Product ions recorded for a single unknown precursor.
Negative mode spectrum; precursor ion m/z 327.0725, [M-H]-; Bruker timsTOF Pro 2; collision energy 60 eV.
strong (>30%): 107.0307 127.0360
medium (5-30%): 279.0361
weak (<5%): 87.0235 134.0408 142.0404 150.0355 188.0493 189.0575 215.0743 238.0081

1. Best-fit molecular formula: C13H14F2N4O2S
2. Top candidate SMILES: Cc1cc(S(=O)(=O)Nc2nc3n(n2)CCCC3)c(F)cc1F
